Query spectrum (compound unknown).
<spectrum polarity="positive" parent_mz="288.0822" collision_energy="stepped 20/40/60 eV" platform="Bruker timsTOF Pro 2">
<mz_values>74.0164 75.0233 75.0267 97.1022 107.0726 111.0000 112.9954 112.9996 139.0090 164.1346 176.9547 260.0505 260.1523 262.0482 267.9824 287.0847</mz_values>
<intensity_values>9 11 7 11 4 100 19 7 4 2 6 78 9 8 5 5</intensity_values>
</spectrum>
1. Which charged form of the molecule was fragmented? [M+H-H2O]+
2. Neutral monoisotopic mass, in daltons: 305.0852
3. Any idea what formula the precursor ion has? C13H19ClNO2S+
4. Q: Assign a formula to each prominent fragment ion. 260.0505 C11H15ClNO2S+, 111.0000 C6H4Cl+, 97.1022 C7H13+, 75.0233 C6H3+, 74.0164 C6H2+
5. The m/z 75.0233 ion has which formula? C6H3+
6. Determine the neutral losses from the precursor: C2H4 (ethylene) to 260.0505
7. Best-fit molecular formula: C13H20ClNO3S
8. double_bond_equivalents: 4
9. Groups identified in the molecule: alcohol, sulfonamide, benzene ring, aryl chloride
10. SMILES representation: CC(C)(C)C(CCO)NS(=O)(=O)c1cccc(Cl)c1
11. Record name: 3-chloro-N-(1-hydroxy-4,4-dimethylpentan-3-yl)benzene-1-sulfonamide
